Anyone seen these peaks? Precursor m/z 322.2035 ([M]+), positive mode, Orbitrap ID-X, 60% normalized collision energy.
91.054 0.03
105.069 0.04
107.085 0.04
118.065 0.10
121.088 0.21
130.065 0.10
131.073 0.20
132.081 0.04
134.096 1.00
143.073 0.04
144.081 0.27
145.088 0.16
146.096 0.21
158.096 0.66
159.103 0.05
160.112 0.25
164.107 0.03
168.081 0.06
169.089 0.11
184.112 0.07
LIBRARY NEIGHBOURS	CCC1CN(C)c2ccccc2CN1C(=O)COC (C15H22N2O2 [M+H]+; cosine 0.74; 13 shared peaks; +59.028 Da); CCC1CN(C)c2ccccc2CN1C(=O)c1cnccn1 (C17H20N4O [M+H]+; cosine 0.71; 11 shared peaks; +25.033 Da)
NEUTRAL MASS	322.2045
CANDIDATE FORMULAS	C21H26N2O (-1.4 ppm), C13H28ClFN6 (-2.3 ppm), C16H26F4N2 (+2.6 ppm), C14H23FN8 (+3.3 ppm); 7 CHNOPSFCl formulas within 5 ppm
FORMULA	C21H26N2O
DIAGNOSTIC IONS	130.065 = indolylmethyl (quinolinium)
SMILES	Cc1ccc(NCC(O)Cn2c(C)c(C)c3ccccc32)cc1C
NAME	1-(2,3-dimethyl-1H-indol-1-yl)-3-[(3,4-dimethylphenyl)amino]propan-2-ol
